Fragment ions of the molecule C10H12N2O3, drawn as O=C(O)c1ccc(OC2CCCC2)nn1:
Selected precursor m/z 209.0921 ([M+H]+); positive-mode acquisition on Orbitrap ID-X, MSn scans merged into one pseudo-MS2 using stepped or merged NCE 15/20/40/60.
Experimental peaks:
141.0293 = 100 C5H5N2O3+
67.0290 = 28 C3H3N2+
113.0345 = 26 C4H5N2O2+
123.0189 = 25 C5H3N2O2+
53.0022 = 18
40.0182 = 11
95.0240 = 9 C4H3N2O+
68.0130 = 6
69.0083 = 4
